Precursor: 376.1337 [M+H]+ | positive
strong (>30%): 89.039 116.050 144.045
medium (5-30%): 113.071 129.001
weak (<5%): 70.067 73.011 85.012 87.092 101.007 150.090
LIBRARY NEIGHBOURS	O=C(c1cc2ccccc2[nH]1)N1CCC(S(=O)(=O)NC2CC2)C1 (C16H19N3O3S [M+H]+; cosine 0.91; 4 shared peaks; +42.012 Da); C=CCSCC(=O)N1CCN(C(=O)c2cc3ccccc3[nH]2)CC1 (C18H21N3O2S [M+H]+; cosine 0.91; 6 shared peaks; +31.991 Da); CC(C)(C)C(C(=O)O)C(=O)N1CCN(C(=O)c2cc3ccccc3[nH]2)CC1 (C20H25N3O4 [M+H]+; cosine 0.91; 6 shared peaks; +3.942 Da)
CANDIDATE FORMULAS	C18H21N3O4S (+3.1 ppm), C14H27ClFNO5S (-4.9 ppm), C12H26NO10P (-8.0 ppm); 101 CHNOPSFCl formulas within 10 ppm
FORMULA	C18H21N3O4S
SMILES	O=C(c1cc2ccccc2[nH]1)N1CCN(C(=O)C2CCS(=O)(=O)C2)CC1
NAME	3-[4-(1H-indole-2-carbonyl)piperazine-1-carbonyl]-1lambda6-thiolane-1,1-dione
INSTRUMENT	Bruker timsTOF Pro 2
COLLISION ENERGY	60 eV
CCS	182.9
